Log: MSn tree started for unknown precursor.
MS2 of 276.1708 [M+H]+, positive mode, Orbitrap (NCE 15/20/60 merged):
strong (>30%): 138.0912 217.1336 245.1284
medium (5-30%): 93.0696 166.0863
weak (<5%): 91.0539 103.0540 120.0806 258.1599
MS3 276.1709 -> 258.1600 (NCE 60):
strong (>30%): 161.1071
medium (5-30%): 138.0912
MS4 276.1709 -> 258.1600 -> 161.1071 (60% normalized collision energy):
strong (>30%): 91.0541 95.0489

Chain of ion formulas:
C15H22N3O2+ -(H2O)-> C15H20N3O+ -(C5H7NO)-> C10H13N2+
{"formula": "C15H21N3O2", "smiles": "c1nc(C(=O)N2CCCC2C(=O)NC)ccc1C(C)C"}
